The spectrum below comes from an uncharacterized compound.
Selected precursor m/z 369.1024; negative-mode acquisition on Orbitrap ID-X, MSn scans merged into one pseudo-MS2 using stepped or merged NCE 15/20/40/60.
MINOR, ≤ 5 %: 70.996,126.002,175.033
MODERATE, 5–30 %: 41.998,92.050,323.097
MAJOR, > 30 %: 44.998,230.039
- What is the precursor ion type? [M+HCOO]-
- Write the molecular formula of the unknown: C17H16N4OS
- Compound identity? N-phenyl-N'-{2-[2-(2-pyridinyl)-1,3-thiazol-4-yl]ethyl}urea
- Canonical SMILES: O=C(NCCc1csc(-c2ccccn2)n1)Nc1ccccc1
